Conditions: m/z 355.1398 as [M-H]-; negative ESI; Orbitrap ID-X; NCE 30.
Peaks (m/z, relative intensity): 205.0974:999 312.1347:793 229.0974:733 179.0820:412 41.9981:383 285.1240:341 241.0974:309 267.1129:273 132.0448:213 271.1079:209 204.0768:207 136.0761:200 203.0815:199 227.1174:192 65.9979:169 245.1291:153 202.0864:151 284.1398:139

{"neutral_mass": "356.1485", "formula": "C18H20N4O4", "precursor_ion": "C18H19N4O4-", "fragments": "312.1347 C17H18N3O3-; 229.0974 C13H13N2O2-; 205.0974 C11H13N2O2-; 179.0820 C9H11N2O2-; 41.9981 CNO-", "smiles": "CC(C)c1cc(C(=O)N2CC3CC2C3c2ocnc2C(N)=O)cc(=O)[nH]1"}
